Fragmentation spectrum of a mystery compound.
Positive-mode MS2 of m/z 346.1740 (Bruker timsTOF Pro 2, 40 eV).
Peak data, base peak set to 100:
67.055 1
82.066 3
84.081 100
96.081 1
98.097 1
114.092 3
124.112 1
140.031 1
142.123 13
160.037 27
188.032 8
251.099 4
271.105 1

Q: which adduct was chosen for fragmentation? [M+H]+. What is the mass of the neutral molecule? 345.1664. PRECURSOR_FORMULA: C16H23F3N3O2+. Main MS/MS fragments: 251.099 C13H13F2N2O+; 188.032 C8H5F3NO+; 160.037 C7H5F3N+; 142.123 C8H16NO+; 84.081 C5H10N+. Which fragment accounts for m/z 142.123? C8H16NO+. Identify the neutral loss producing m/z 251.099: C3H10FNO. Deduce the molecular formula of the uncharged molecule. C16H22F3N3O2. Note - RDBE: 6. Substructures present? amide; alcohol; tertiary amine; pyridine; pyrrolidine; trifluoromethyl. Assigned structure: CC1C(N(C)CCO)CCN1C(=O)Cc1cnccc1C(F)(F)F.
